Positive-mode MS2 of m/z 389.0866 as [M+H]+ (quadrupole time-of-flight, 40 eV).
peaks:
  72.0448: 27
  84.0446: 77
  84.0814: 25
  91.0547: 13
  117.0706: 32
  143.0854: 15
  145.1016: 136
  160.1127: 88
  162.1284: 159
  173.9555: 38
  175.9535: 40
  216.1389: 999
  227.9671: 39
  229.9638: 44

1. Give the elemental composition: C19H21BrN2O2
2. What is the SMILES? CC1(c2ccccc2)CCN(C(=O)CCn2cc(Br)ccc2=O)C1
3. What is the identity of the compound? 5-bromo-1-[3-(3-methyl-3-phenylpyrrolidin-1-yl)-3-oxopropyl]-1,2-dihydropyridin-2-one
